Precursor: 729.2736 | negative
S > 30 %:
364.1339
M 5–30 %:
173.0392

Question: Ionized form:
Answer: [2M-H]-
Question: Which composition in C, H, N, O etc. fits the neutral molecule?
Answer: C17H23N3O4S
Question: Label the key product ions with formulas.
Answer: 364.1339 C17H22N3O4S-, 173.0392 C6H9N2O2S-
Question: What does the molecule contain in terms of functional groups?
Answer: carboxylic acid; aniline nitrogen; sulfonamide; benzene ring; pyrazole
Question: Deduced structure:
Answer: CCC(Cc1ccc(NS(=O)(=O)c2c(C)nn(C)c2C)cc1)C(=O)O
Question: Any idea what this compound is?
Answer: 2-{[4-(1,3,5-trimethyl-1H-pyrazole-4-sulfonamido)phenyl]methyl}butanoic acid
Question: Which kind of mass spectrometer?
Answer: Bruker timsTOF Pro 2
Question: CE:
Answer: stepped 20/40/60 eV
Question: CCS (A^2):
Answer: 252.2
